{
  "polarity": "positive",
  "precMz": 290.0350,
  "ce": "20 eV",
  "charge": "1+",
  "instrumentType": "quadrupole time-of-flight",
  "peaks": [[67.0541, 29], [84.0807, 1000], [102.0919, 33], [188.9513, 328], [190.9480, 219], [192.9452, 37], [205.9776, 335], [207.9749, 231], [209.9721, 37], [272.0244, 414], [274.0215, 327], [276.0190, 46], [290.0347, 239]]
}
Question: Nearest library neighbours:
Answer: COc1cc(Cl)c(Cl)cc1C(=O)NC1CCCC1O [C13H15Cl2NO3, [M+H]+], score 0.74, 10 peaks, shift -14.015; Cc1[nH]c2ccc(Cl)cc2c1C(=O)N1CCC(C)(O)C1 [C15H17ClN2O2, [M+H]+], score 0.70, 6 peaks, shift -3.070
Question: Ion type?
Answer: [M+H]+
Question: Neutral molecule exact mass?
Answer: 289.0272
Question: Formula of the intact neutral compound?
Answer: C12H13Cl2NO3
Question: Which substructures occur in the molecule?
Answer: amide; phenol; alcohol; benzene ring; aryl chloride
Question: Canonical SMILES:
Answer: O=C(NC1CCCC1O)c1cc(Cl)cc(Cl)c1O
